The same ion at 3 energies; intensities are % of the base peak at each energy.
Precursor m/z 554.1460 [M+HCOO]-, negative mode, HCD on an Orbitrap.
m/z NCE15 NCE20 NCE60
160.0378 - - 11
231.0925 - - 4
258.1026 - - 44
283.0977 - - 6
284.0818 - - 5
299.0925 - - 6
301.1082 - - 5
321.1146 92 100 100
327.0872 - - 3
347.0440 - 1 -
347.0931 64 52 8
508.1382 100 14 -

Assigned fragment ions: 508.1382 C26H18F4N5O2-; 160.0378 C7H5F3N-. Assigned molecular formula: C26H19F4N5O2. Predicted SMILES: c1cc(-c2ncc(C)[nH]2)c2c(c1-c1ccc(NC(=O)Nc3cccc(C(F)(F)F)c3)cc1F)CNC2=O.
